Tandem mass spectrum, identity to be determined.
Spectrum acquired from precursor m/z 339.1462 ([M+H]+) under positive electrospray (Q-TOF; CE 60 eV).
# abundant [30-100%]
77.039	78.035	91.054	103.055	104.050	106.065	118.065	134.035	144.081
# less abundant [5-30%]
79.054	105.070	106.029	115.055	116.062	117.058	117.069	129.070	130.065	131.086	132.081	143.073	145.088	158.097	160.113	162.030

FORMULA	C18H18N4O3
SMILES	O=C(OCC1CCN(c2ccccc2)C1)c1ccc2n[nH]c(=O)n2c1
